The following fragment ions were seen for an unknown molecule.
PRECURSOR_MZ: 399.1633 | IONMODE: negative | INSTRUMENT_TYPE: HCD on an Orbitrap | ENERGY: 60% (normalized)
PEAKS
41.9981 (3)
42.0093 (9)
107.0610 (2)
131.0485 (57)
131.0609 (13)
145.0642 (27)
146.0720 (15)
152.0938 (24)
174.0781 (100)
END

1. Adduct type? [M+HCOO]-
2. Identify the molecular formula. C15H18N10O
3. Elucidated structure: n1(-c2cccc(NC(=O)NC3CCc4nnnn4CC3)c2)nnnc1C
